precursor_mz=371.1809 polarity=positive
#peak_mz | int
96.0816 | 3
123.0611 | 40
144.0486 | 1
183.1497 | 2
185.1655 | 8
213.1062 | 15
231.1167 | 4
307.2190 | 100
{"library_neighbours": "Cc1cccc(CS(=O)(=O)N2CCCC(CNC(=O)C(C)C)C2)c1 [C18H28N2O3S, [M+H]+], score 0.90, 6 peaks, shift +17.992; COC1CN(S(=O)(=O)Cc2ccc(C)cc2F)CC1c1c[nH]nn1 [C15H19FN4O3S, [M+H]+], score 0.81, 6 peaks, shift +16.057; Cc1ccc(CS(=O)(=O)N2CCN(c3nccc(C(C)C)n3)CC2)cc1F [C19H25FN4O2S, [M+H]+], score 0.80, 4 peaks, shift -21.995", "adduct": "[M+H]+", "candidate_formulas": "C16H21F3N6O (+2.0 ppm), C18H27FN2O3S (+2.7 ppm), C16H29F3N2S2 (+3.2 ppm); 74 CHNOPSFCl formulas within 10 ppm", "formula": "C18H27FN2O3S", "fragments": "185.1655 C10H21N2O+; 123.0611 C8H8F+", "groups": "amide; sulfonamide; benzene ring; piperidine; aryl fluoride", "smiles": "Cc1ccc(CS(=O)(=O)N2CCCC(CNC(=O)C(C)C)C2)c(F)c1", "instrument": "Bruker timsTOF Pro 2", "collision_energy": "20 eV", "ccs": "185.2"}
